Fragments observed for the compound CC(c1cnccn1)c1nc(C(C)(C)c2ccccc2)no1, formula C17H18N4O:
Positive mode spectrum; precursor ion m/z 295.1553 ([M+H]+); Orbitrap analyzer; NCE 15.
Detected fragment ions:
107.0602 31 C6H7N2+
109.0760 51 C6H9N2+
119.0854 999 C9H11+
123.0804 22
135.0552 65 C7H7N2O+
141.0458 102
144.0808 143
161.1073 586 C10H13N2+
263.1190 69
295.1554 314 C17H19N4O+
